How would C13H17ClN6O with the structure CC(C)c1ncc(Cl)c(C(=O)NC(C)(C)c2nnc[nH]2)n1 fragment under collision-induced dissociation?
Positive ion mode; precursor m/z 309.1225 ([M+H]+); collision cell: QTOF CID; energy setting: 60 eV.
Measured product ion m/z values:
155.0376 (rel. 74);
112.9909 (rel. 453);
110.0723 (rel. 999);
85.9801 (rel. 246);
83.0612 (rel. 35);
82.0412 (rel. 386);
70.0408 (rel. 21)
Ion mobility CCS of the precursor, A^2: 176.0
